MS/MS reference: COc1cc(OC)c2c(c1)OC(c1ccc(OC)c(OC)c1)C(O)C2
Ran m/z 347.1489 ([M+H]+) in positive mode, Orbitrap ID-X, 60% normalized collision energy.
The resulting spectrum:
77.0385:6[C6H5+] 79.0541:24[C6H7+] 91.0540:22[C7H7+] 94.0412:11[C6H6O+] 95.0490:10[C6H7O+] 107.0490:19[C7H7O+] 108.0568:24[C7H8O+] 109.0646:100[C7H9O+] 135.0440:14[C8H7O2+] 137.0596:48[C8H9O2+] 139.0752:17[C8H11O2+] 147.0439:34[C9H7O2+] 151.0752:98[C9H11O2+] 155.0701:29[C8H11O3+] 162.0674:71[C10H10O2+] 167.0702:100[C9H11O3+]
